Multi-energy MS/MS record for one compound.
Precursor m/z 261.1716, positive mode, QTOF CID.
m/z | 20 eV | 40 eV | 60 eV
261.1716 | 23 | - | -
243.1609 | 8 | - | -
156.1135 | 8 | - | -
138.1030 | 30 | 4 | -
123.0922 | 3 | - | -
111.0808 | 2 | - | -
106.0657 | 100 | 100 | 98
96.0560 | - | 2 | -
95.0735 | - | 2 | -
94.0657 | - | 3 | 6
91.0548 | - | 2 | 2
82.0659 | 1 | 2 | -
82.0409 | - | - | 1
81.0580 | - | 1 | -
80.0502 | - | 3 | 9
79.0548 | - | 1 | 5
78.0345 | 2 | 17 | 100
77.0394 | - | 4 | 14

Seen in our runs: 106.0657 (C7H8N+) tops the low-energy scan, 78.0345 (C5H4N+) tops the high-energy scan.
- The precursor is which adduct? [M+H]+
- Molecular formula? C14H20N4O
- Compound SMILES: c1c(CC(O)C(C)C)nnn1C(C)c1ccccn1
